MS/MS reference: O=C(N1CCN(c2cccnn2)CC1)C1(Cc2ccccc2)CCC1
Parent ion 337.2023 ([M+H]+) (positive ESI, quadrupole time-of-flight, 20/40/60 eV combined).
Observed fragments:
91.055, 100 / 117.070, 2
145.102, 53 / 165.114, 13
337.202, 63
